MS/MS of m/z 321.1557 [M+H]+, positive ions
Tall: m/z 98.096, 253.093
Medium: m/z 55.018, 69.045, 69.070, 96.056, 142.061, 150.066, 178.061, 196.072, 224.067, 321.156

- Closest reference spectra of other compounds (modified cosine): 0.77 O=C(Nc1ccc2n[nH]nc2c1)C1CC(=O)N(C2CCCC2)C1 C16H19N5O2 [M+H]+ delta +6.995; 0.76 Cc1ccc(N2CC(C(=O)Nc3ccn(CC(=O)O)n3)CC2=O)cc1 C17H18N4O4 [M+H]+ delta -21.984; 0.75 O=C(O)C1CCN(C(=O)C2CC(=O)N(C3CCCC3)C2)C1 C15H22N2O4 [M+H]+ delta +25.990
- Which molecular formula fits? C15H20N4O4
- Fragment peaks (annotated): 253.093 C10H13N4O4+, 224.067 C9H10N3O4+, 178.061 C8H8N3O2+, 150.066 C7H8N3O+, 142.061 C5H8N3O2+, 98.096 C6H12N+, 96.056 C4H6N3+, 69.070 C5H9+
- Which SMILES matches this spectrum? O=C(O)Cn1cc(NC(=O)C2CC(=O)N(C3CCCC3)C2)cn1
- Instrument: Orbitrap ID-X, MSn scans merged into one pseudo-MS2
- CE: merged NCE 20/30/40/60
